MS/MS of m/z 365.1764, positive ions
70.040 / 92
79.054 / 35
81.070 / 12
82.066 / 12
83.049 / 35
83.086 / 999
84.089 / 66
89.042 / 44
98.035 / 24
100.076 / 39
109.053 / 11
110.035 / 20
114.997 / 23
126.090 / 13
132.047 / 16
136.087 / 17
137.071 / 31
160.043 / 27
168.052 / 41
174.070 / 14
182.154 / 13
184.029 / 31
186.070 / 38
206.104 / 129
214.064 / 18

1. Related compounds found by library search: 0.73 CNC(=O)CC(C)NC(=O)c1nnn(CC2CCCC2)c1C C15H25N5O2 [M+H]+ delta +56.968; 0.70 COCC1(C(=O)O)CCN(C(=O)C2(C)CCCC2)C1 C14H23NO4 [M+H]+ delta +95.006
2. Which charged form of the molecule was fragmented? [M+H]+
3. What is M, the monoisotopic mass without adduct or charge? 364.1681
4. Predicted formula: C16H24N6O2S
5. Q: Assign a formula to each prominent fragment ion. 186.070 C7H12N3OS+, 184.029 C5H6N5OS+, 100.076 C5H10NO+, 89.042 C4H9S+, 83.086 C6H11+, 83.049 C5H7O+, 79.054 C6H7+, 70.040 C2H4N3+
6. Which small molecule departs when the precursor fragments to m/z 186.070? C9H13N3O
7. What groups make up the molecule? amide; thioether
8. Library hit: N-cyclohexyl-3-methyl-2-({5-[(1H-1,2,4-triazol-1-yl)methyl]-1,3,4-oxadiazol-2-yl}sulfanyl)butanamide
9. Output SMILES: CC(C)C(Sc1nnc(Cn2cncn2)o1)C(=O)NC1CCCCC1
10. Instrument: Bruker timsTOF Pro 2
11. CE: 40 eV
12. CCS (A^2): 192.4
